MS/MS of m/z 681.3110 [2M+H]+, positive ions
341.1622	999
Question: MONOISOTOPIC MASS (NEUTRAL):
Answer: 340.1535
Question: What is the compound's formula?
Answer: C18H20N4O3
Question: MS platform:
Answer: Bruker timsTOF Pro 2
Question: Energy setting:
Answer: 20 eV
Question: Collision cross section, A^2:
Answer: 248.5
